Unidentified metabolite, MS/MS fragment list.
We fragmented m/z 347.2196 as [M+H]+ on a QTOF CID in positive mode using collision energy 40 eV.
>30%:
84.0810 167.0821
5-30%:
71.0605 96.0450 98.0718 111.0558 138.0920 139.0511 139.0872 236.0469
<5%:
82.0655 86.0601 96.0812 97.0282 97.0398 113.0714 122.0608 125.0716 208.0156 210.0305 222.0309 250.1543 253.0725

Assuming [M+H]+, what neutral mass results? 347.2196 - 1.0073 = 346.2123 Da.
formula_candidates=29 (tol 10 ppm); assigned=C17H26N6O2; error=+1.7 ppm; rdbe=8
Sub-formulas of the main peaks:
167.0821 C8H11N2O2+, loss of C9H16N4
139.0872 C7H11N2O+, loss of C10H16N4O
139.0511 C6H7N2O2+, loss of C11H20N4
138.0920 C8H12NO+, loss of C9H15N5O
111.0558 C5H7N2O+, loss of C12H20N4O
98.0718 C4H8N3+, loss of C13H19N3O2
96.0450 C5H6NO+, loss of C12H21N5O
84.0810 C5H10N+, loss of C12H17N5O2; tetrahydropyridinium (piperidine type)
71.0605 C3H7N2+, loss of C14H20N4O2
The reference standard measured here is 1-[3-(3,5-dimethyl-1H-1,2,4-triazol-1-yl)piperidin-1-yl]-4-(3-ethyl-1,2,4-oxadiazol-5-yl)butan-1-one, C17H26N6O2, CCc1noc(CCCC(=O)N2CCCC(n3nc(C)nc3C)C2)n1.
